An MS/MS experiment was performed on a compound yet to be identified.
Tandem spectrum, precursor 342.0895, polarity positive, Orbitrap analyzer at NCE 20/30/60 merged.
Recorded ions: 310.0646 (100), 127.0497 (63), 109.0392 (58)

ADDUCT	[M+H]+
FORMULA	C17H15N3O3S
SMILES	COC(=O)c1sc(-c2ccccc2)cc1NC(=O)c1ccn(C)n1
